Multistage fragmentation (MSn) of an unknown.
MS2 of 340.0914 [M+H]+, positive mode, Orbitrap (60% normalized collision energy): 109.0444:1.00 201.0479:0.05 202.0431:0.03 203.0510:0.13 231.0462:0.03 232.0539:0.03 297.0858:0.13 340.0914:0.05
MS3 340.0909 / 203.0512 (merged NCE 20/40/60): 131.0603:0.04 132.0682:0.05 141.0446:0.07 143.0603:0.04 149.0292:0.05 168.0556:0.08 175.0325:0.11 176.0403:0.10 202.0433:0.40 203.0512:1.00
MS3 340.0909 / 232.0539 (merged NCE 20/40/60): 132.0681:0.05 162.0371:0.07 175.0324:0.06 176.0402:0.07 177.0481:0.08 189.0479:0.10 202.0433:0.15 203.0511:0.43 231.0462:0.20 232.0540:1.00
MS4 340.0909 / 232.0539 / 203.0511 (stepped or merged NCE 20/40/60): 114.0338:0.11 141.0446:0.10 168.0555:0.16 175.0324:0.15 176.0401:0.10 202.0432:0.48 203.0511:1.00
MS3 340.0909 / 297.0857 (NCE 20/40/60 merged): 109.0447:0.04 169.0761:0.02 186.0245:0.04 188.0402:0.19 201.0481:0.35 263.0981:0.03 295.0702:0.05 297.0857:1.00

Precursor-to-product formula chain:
C18H15FN3OS+, minus C8H6FO gives C10H9N3S+
C18H15FN3OS+, minus C7H5F gives C11H10N3OS+, minus CHO gives C10H9N3S+
C18H15FN3OS+, minus CHNO gives C17H14FN2S+
Molecular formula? C18H14FN3OS. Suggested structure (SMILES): c12ncn(Cc3ccc(F)cc3)c(=O)c1sc1nc(C)cc(C)c12. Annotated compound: 3-(4-fluorobenzyl)-7,9-dimethylpyrido[3',2':4,5]thieno[3,2-d]pyrimidin-4(3H)-one.
